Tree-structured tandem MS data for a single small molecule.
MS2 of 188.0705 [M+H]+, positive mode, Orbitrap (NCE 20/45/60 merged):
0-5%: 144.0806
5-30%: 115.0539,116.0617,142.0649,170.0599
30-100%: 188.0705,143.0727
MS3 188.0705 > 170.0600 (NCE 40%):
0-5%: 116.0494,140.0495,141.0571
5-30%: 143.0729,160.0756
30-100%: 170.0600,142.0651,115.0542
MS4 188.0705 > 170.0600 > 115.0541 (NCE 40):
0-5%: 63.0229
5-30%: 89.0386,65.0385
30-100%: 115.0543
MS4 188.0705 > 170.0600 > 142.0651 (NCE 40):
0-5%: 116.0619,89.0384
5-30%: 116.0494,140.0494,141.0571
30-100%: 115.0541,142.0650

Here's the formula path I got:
C11H10NO2+ -(H2O)-> C11H8NO+ -(C2HNO)-> C9H7+
C11H10NO2+ -(H2O)-> C11H8NO+ -(CO)-> C10H8N+
formula	C11H9NO2
name	2-(isoquinolin-4-yl)acetic acid
smiles	c1(CC(=O)O)cncc2ccccc12
